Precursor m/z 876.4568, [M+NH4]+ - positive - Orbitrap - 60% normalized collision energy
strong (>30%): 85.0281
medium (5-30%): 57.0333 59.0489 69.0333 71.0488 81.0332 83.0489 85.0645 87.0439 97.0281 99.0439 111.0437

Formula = C42H66O18
Precursor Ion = C42H70NO18+
Class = Lipids and lipid-like molecules > Steroids and steroid derivatives > Steroid lactones
Np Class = Terpenoids > Steroids > Cardenolides
Smiles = O(C)C1C(O)C(OC2CCC3(C)C(CCC4C3CCC3(C)C(C5=CC(=O)OC5)CCC43O)C2)OC(C)C1OC1OC(COC2OC(CO)C(O)C(O)C2O)C(O)C(O)C1O
Name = Thevetin B
Reported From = Thevetia peruviana, Thevetia neriifolia, Cerbera manghas and 2 more
